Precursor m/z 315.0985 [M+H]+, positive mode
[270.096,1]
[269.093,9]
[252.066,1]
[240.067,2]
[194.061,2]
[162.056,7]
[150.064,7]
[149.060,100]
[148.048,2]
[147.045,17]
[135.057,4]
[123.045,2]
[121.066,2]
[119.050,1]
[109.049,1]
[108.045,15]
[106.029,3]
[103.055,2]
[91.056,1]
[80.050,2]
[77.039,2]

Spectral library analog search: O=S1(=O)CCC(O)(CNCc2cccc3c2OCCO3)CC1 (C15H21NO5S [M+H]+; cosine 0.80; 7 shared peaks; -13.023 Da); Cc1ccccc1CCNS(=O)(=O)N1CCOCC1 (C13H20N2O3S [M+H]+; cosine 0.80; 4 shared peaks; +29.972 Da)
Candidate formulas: C16H14N2O5 (+3.0 ppm), C16H23ClS2 (-5.6 ppm), C10H15N6O4P (+6.3 ppm), C21H14O3 (-9.8 ppm); 61 CHNOPSFCl formulas within 10 ppm
Formula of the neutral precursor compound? C16H14N2O5
What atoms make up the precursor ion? C16H15N2O5+
Identify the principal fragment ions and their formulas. 149.060 C9H9O2+, 147.045 C9H7O2+, 108.045 C6H6NO+
What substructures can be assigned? carboxylic acid, amide, benzene ring, pyridine
Report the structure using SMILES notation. O=C(NCc1ccc2c(c1)OCCO2)c1ccc(C(=O)O)nc1
Best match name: 5-{[(2,3-dihydro-1,4-benzodioxin-6-yl)methyl]carbamoyl}pyridine-2-carboxylic acid
Instrument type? Bruker timsTOF Pro 2
Collision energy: 40 eV
Collision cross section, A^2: 182.8
